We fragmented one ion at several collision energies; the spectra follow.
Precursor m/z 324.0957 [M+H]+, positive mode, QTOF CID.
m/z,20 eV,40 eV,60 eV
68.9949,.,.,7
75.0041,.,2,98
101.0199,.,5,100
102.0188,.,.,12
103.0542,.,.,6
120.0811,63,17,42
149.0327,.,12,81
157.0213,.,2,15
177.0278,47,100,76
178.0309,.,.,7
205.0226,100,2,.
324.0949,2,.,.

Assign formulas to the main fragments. 205.0226 C7H4F3N2O2+, 177.0278 C6H4F3N2O+, 157.0213 C6H3F2N2O+, 149.0327 C5H4F3N2+, 120.0811 C8H10N+. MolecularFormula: C15H12F3N3O2. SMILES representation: FC(F)(F)c1ccc(=O)n(CC(=O)N2CCc3ccccc32)n1.
